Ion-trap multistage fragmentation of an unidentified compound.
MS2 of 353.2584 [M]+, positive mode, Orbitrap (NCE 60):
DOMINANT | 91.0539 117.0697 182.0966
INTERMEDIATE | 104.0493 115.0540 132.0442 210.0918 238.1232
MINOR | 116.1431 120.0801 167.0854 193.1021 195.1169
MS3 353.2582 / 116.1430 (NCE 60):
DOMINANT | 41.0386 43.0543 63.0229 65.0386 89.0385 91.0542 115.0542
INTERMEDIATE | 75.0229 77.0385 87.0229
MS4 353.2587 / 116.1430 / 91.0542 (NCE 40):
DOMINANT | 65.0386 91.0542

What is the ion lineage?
C23H33N2O+, minus C16H15NO gives C7H18N+, minus H11N gives C7H7+
FORMULA: C23H33N2O+
CLASS: Benzenoids > Benzene and substituted derivatives > Diphenylmethanes
NAME: isopropamide
SMILES: CC(C)[N+](C)(CCC(C(N)=O)(c1ccccc1)c1ccccc1)C(C)C
